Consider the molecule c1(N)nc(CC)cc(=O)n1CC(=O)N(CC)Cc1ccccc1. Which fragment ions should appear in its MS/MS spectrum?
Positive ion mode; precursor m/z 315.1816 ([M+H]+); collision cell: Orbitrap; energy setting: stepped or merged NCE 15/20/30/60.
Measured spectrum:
55.018/30 [C3H3O+]
91.054/313 [C7H7+]
110.060/95
123.055/240 [C6H7N2O+]
124.087/26 [C6H10N3+]
136.112/697 [C9H14N+]
152.081/871 [C7H10N3O+]
180.077/999 [C8H10N3O2+]
315.182/151 [C17H23N4O2+]
